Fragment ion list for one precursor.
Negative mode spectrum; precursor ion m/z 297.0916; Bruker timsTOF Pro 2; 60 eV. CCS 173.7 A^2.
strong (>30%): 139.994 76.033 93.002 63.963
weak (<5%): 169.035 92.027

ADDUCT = [M-H]-
FORMULA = C13H18N2O4S
SMILES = CCS(=O)(=O)c1ccc(C(=O)NCCNC(C)=O)cc1
